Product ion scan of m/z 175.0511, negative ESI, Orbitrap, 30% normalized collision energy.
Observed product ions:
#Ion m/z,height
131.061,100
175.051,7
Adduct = [M-H]-
Neutral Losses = CO2 (carbon dioxide) to 131.061
Formula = C9H8N2O2
Groups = carboxylic acid, benzene ring, imidazole
Smiles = Cc1nc2ccc(C(=O)O)cc2[nH]1
